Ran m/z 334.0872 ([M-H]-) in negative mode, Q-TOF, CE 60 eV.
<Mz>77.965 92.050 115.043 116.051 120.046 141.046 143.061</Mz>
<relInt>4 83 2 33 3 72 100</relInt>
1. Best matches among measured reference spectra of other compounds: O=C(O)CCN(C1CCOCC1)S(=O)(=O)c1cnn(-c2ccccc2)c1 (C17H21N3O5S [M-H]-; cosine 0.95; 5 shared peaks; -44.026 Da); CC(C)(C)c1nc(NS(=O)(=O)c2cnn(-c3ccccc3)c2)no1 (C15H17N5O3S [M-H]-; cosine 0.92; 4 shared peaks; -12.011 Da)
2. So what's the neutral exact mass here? 335.0940
3. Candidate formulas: C15H17N3O4S (+1.5 ppm), C10H17F4N3O3S (+5.4 ppm), C16H18FN3S2 (+5.5 ppm), C12H19Cl2N5O2 (+8.6 ppm); 75 CHNOPSFCl formulas within 10 ppm
4. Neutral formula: C15H17N3O4S
5. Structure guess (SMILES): CC1(C(=O)O)CCN(S(=O)(=O)c2cnn(-c3ccccc3)c2)C1
